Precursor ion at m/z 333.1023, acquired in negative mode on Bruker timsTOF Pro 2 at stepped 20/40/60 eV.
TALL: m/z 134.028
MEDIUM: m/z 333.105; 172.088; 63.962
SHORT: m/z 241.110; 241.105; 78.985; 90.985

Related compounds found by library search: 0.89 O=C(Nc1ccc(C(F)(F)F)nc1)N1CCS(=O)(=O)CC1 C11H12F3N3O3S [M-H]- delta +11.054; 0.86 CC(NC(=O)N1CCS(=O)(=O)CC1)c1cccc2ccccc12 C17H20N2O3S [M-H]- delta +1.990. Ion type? [M-H]-. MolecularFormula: C15H18N4O3S. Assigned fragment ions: 241.110 C13H13N4O-; 172.088 C10H10N3-; 134.028 C4H8NO2S-; 63.962 O2S-. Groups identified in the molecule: sulfone, urea, benzene ring, pyrazole. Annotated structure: Cc1c(NC(=O)N2CCS(=O)(=O)CC2)cnn1-c1ccccc1.
